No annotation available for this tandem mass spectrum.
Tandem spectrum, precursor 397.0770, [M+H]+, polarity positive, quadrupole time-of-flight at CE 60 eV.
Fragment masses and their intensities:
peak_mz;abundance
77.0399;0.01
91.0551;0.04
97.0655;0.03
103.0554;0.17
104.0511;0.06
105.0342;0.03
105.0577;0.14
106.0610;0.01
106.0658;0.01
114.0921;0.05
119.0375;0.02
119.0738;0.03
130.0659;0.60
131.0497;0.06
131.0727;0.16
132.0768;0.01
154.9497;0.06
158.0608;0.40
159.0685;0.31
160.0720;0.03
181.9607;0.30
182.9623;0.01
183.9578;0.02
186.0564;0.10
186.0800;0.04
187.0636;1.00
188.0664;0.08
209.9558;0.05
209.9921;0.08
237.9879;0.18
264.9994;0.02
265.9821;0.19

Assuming [M+H]+, what neutral mass results? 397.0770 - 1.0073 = 396.0697 Da.
Elemental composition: C17H21BrN2O4, +3.2 ppm, RDBE 8.
Here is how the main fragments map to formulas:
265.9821 C11H9BrNO2+, loss of C6H13NO2
237.9879 C10H9BrNO+, loss of C7H13NO3
187.0636 C11H9NO2+, loss of C6H13BrNO2
181.9607 C7H5BrN+, loss of C10H17NO4
159.0685 C10H9NO+, loss of C7H13BrNO3
158.0608 C10H8NO+, loss of C7H14BrNO3
130.0659 C9H8N+, loss of C8H14BrNO4
Give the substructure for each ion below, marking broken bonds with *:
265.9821 *C(=O)C1CCN(c2ccccc2Br)C1=O
237.9879 *C1CCN(c2ccccc2Br)C1=O
187.0636 *C(=O)C1CCN(c2ccccc2*)C1=O
181.9607 *CN(*)c1ccccc1Br
What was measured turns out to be CC(C)(CCC(=O)O)NC(=O)C1CCN(c2ccccc2Br)C1=O, i.e. C17H21BrN2O4.
